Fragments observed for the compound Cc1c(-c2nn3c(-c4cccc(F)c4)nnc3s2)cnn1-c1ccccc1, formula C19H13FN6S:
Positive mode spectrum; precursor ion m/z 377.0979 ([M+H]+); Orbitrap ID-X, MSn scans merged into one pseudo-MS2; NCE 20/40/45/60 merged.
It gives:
1) 51.0229,18
2) 77.0385,39 C6H5+
3) 95.0491,21
4) 118.0650,60
5) 155.0602,27 C10H7N2+
6) 182.0713,16
7) 197.0821,51
8) 377.0977,100 C19H14FN6S+
